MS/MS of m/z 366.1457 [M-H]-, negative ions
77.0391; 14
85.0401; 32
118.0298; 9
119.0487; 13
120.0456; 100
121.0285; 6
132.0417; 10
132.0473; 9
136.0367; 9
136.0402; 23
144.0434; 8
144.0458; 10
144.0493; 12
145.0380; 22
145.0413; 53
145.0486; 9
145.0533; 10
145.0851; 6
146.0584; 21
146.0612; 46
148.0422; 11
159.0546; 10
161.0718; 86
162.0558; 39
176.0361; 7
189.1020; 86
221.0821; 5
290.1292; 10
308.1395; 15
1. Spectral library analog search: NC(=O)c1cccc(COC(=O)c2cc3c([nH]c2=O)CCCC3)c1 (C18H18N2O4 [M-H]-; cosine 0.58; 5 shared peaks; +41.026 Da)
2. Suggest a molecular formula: C20H21N3O4
3. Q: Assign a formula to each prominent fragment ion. 308.1395 C18H18N3O2-, 162.0558 C9H8NO2-, 161.0718 C9H9N2O-, 146.0612 C9H8NO-, 145.0413 C8H5N2O-, 136.0402 C7H6NO2-, 120.0456 C7H6NO-, 77.0391 C6H5-
4. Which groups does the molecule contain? amide; benzene ring; piperazine
5. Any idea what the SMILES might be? NC(=O)COc1ccccc1C(=O)N1CCN(C(=O)c2ccccc2)CC1
6. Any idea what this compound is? 2-[2-(4-benzoylpiperazine-1-carbonyl)phenoxy]acetamide
7. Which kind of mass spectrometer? Bruker timsTOF Pro 2
8. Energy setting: 40 eV
9. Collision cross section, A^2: 189.2
